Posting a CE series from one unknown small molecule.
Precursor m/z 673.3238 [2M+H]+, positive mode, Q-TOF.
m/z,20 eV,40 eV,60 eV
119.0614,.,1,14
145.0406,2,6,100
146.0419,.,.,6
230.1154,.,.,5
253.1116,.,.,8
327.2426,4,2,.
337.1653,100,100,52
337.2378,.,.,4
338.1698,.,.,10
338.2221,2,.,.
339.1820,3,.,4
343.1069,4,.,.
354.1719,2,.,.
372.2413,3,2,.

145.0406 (C8H5N2O+) becomes the base peak at high energy, while 337.1653 (C19H21N4O2+) holds that role at low energy.
formula: C19H20N4O2
name: N-[4-(3-methylbutanamido)phenyl]pyrazolo[1,5-a]pyridine-3-carboxamide
smiles: CC(C)CC(=O)Nc1ccc(NC(=O)c2cnn3ccccc23)cc1
